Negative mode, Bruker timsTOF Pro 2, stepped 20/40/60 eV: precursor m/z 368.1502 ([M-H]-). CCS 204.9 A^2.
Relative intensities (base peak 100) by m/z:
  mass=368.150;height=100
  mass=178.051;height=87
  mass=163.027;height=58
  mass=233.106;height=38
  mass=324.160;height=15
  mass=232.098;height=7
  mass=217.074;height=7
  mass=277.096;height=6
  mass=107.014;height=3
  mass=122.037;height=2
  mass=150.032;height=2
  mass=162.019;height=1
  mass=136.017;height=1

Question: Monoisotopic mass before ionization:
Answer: 369.1576
Question: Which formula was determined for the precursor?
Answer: C21H22NO5-
Question: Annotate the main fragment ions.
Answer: 324.160 C20H22NO3-, 233.106 C13H15NO3-, 232.098 C13H14NO3-, 178.051 C9H8NO3-, 163.027 C8H5NO3-
Question: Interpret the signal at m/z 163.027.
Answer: C8H5NO3-
Question: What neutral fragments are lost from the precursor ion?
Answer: CO2 (carbon dioxide) to 324.160
Question: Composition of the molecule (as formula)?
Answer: C21H23NO5
Question: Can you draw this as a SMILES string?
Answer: COc1cc(C(=O)N2CCC(C)(C(=O)O)C2)ccc1OCc1ccccc1
